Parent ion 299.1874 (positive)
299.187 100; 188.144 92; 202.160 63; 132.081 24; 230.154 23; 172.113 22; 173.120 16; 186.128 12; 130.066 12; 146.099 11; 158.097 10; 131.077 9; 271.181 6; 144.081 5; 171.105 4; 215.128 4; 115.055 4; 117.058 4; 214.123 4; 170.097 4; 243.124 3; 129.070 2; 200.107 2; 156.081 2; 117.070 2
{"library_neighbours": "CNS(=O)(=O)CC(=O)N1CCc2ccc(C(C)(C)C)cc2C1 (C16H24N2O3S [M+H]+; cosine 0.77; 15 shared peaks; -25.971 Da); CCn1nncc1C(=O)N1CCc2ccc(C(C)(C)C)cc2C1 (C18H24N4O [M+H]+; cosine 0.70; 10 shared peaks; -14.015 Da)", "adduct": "[M+H]+", "neutral_mass": "298.1794", "candidate_formulas": "C14H23FN4O2 (-1.3 ppm), C17H22N4O (+2.6 ppm), C13H27FO6 (+3.2 ppm), C16H27ClN2O (-3.6 ppm), C11H27ClN4O3 (+9.9 ppm); 17 CHNOPSFCl formulas within 10 ppm", "formula": "C17H22N4O", "fragments": "230.154 C15H20NO+; 202.160 C14H20N+; 188.144 C13H18N+; 172.113 C12H14N+; 132.081 C9H10N+", "smiles": "CC(C)(C)c1ccc2c(c1)CN(C(=O)Cn1ccnn1)CC2", "instrument": "Bruker timsTOF Pro 2", "collision_energy": "20/40/60 eV combined", "ccs": "186.3"}
